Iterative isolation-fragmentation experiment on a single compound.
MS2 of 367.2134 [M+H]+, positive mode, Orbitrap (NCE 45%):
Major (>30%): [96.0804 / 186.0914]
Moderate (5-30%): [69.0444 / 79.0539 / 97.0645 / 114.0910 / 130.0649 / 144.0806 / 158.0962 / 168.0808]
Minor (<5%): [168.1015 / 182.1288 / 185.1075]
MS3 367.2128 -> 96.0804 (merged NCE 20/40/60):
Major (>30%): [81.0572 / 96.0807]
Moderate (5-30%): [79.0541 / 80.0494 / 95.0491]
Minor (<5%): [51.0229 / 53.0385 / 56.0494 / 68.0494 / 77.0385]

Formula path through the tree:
C21H27N4O2+ -(C15H17N3O2)-> C6H10N+
- Deduce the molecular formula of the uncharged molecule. C21H26N4O2
- Molecular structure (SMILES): O=C(CCCc1c[nH]c2ccccc12)NC1CC(Cn2ccnc2)CC1O
